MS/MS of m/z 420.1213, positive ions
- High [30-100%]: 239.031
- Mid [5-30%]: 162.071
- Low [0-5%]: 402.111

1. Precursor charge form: [M+H]+
2. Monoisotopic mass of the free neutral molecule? 419.1137
3. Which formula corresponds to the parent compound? C20H22FN3O2S2
4. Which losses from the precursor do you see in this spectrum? H2O (water) to 402.111
5. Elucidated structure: CCN(CC)c1nc2sc(C(=O)N3CCC(O)(c4ccc(F)cc4)C3)cc2s1
6. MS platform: Orbitrap ID-X
7. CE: 30% (normalized)
